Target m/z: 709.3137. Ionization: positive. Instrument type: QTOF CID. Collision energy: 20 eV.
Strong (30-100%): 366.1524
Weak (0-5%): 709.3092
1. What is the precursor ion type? [2M+Na]+
2. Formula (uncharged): C15H20F3N5O
